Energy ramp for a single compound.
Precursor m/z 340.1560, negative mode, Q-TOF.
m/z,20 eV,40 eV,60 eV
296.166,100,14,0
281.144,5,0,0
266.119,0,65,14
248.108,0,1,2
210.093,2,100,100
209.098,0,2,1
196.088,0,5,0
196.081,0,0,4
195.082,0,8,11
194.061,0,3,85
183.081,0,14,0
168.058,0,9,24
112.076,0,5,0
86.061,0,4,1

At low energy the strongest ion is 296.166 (C19H22NO2-), but at high energy 210.093 (C14H12NO-) outgrows it.
ADDUCT	[M-H]-
FRAGMENTS	296.166 C19H22NO2-, 266.119 C17H16NO2-, 210.093 C14H12NO-, 195.082 C14H11O-, 183.081 C13H11O-, 168.058 C12H8O-
FORMULA	C20H23NO4
NAME	2-[(1-{2'-methoxy-[1,1'-biphenyl]-4-yl}ethyl)carbamoyl]-2,2-dimethylacetic acid
SMILES	COc1ccccc1-c1ccc(C(C)NC(=O)C(C)(C)C(=O)O)cc1
